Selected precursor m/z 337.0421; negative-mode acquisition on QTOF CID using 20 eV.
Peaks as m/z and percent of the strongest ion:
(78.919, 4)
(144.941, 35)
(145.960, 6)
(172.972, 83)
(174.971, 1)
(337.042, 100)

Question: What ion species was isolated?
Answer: [M-H]-
Question: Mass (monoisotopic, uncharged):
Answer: 338.0491
Question: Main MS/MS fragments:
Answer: 172.972 C5H6BrN2-; 144.941 C3H2BrN2-; 78.919 Br-
Question: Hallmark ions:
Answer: 78.919 = bromide
Question: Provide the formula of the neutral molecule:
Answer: C12H15BrN6O
Question: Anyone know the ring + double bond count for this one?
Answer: 8
Question: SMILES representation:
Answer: CCn1ncc(Br)c1C(=O)Nc1cncnc1N(C)C
Question: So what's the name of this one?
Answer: 4-bromo-N-[4-(dimethylamino)pyrimidin-5-yl]-1-ethyl-1H-pyrazole-5-carboxamide
